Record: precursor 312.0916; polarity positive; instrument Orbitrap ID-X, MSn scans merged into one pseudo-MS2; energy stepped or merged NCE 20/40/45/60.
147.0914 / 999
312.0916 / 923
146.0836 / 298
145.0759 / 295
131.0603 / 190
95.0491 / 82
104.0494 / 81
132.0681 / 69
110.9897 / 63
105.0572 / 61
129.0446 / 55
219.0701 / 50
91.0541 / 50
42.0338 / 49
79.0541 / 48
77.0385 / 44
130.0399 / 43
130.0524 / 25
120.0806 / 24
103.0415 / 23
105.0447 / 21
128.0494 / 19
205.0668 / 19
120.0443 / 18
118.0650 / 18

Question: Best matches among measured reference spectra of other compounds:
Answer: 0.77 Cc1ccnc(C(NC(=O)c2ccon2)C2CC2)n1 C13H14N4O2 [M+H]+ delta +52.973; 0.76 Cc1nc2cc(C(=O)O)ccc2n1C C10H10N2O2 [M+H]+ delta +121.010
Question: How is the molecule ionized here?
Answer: [M+H]+
Question: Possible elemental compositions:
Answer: C15H13N5OS (+0.8 ppm), C11H18FNO6S (+1.4 ppm), C13H15FN3O3P (+2.6 ppm); 27 CHNOPSFCl formulas within 5 ppm
Question: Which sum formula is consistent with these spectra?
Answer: C15H13N5OS
Question: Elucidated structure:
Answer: c1(-c2ccc(N(C)C)cc2)nnc2sc(-c3ccco3)nn12
